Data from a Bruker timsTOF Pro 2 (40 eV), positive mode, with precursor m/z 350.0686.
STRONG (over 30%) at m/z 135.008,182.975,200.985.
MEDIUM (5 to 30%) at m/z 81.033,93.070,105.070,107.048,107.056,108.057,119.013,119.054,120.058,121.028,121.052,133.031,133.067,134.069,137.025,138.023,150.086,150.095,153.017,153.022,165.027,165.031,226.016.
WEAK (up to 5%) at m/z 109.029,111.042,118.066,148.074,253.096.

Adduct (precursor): [M+H]+
Neutral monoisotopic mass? 349.0620
Which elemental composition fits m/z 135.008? C7H3O3+
Neutral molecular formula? C16H15NO6S
What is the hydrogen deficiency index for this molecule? 10
Tentative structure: c1cccc2c1OCCN(S(=O)(=O)c1ccc(O)c(C(=O)O)c1)C2
Q: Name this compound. 2-hydroxy-5-(2,3,4,5-tetrahydro-1,4-benzoxazepine-4-sulfonyl)benzoic acid
